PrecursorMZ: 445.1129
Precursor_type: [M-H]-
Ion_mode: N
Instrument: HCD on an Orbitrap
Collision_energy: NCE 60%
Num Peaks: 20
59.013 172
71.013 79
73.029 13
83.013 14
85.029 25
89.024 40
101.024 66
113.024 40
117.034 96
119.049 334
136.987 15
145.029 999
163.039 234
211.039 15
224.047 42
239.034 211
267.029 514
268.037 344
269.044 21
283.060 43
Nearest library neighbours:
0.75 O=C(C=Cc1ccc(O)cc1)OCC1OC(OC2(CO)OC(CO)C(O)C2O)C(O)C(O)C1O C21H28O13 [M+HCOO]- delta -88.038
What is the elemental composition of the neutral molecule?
C22H22O10
Q: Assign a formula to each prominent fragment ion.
268.037 C15H8O5-; 267.029 C15H7O5-; 239.034 C14H7O4-; 163.039 C9H7O3-; 145.029 C9H5O2-
Is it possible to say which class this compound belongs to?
Phenylpropanoids and polyketides / Flavonoids
Identity:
Oroxylin 7-O-glucoside
Which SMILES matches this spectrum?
COc1c(OC2OC(CO)C(O)C(O)C2O)cc2oc(-c3ccccc3)cc(=O)c2c1O
